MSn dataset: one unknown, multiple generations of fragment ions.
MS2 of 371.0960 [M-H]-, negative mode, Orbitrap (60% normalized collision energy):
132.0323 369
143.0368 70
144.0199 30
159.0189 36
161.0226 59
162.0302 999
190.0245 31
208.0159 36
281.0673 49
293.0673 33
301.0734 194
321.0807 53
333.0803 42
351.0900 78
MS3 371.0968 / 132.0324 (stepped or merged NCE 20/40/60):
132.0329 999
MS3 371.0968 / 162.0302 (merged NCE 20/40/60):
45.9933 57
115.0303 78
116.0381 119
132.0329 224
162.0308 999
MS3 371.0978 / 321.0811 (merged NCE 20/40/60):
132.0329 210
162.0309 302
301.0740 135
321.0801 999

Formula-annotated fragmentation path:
C15H14F3N4O4-, minus C8H10F3N2O3 gives C7H4N2O-
C15H14F3N4O4-, minus C8H10F3NO2 gives C7H4N3O2-
Formula	C15H15F3N4O4
Name	[1-(5-nitro-1H-indazole-3-carbonyl)-4-(trifluoromethyl)piperidin-3-yl]methanol
Smiles	O=C(c1n[nH]c2ccc([N+](=O)[O-])cc12)N1CCC(C(F)(F)F)C(CO)C1
